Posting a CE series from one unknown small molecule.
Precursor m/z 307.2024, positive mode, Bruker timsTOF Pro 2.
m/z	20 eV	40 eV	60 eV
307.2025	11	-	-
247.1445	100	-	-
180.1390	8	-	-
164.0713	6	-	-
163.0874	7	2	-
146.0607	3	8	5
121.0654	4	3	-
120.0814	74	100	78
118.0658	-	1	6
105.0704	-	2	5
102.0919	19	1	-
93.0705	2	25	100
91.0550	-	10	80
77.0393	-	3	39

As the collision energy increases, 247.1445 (C14H19N2O2+) gives way to 93.0705 (C7H9+) as the dominant ion.
Q: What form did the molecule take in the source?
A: [M+H]+
Q: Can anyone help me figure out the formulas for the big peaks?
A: 247.1445 C14H19N2O2+, 120.0814 C8H10N+, 102.0919 C5H12NO+, 93.0705 C7H9+, 91.0550 C7H7+, 77.0393 C6H5+
Q: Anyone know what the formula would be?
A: C17H26N2O3
Q: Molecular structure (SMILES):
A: CC(C)OCc1ccccc1CNC(=O)NC1(C)CCOC1
